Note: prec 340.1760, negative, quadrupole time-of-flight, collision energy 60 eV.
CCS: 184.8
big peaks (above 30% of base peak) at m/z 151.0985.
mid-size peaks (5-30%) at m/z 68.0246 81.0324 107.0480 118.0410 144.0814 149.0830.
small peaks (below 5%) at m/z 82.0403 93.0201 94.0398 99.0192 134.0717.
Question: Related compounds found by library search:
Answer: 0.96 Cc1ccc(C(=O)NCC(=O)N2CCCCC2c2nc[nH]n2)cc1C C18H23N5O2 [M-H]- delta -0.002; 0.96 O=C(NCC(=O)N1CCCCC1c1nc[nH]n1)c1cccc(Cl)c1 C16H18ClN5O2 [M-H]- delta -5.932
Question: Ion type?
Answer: [M-H]-
Question: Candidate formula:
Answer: C18H23N5O2
Question: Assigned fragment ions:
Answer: 151.0985 C7H11N4-; 149.0830 C7H9N4-; 144.0814 C10H10N-; 134.0717 C7H8N3-; 118.0410 C6H4N3-; 94.0398 C4H4N3-; 82.0403 C3H4N3-; 68.0246 C2H2N3-
Question: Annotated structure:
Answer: c1(C)cc(C)cc(C(=O)NCC(=O)N2CCCCC2c2nc[nH]n2)c1
